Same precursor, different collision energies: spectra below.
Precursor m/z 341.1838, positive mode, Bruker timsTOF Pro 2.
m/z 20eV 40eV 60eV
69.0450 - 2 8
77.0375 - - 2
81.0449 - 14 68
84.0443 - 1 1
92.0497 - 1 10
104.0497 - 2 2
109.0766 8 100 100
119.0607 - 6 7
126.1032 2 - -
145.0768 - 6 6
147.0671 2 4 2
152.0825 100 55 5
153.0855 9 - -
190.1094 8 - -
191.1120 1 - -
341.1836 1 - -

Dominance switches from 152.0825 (C7H10N3O+) to 109.0766 (C6H9N2+) across the collision energy range.
1. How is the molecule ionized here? [M+H]+
2. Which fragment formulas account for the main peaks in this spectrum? 152.0825 C7H10N3O+; 109.0766 C6H9N2+; 81.0449 C4H5N2+
3. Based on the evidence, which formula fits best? C16H20N8O
4. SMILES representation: CC(NC(=O)NCCCn1cccn1)c1nnnn1-c1ccccc1
